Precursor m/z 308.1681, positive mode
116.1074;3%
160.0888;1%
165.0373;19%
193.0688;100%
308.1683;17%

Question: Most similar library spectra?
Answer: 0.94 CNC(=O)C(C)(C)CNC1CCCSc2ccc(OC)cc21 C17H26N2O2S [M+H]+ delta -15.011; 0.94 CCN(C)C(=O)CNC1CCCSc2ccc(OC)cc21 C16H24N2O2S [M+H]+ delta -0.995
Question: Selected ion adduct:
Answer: [M+H]+
Question: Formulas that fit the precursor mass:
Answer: C15H19F2N5 (-0.1 ppm), C17H25NO2S (+0.7 ppm), C14H26FNO3S (-3.0 ppm); 18 CHNOPSFCl formulas within 10 ppm
Question: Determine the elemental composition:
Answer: C17H25NO2S
Question: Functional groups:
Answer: alcohol, methoxy, secondary amine, thioether, benzene ring
Question: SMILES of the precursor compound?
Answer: COc1ccc2c(c1)C(NCC1(CCO)CC1)CCCS2
Question: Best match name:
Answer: 2-(1-{[(7-methoxy-2,3,4,5-tetrahydro-1-benzothiepin-5-yl)amino]methyl}cyclopropyl)ethan-1-ol
Question: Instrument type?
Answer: Bruker timsTOF Pro 2
Question: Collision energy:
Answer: 20 eV
Question: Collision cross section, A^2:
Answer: 172.9
